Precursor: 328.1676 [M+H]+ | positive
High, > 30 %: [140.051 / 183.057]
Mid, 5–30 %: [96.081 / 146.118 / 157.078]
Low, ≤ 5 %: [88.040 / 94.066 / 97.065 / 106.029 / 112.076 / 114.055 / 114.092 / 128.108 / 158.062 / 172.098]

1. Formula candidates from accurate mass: C16H26NO4P (+1.2 ppm), C16H18FN7 (-1.4 ppm), C15H22FN3O4 (+2.7 ppm), C23H21NO (-6.1 ppm), C13H30NO4PS (-9.1 ppm); 36 CHNOPSFCl formulas within 10 ppm
2. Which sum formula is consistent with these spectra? C15H22FN3O4
3. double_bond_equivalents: 6
4. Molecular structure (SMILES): COc1ccnc(CNC(=O)N2CC(OC)CC2(C)CO)c1F
5. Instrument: Bruker timsTOF Pro 2
6. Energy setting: 40 eV
7. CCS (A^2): 175.6
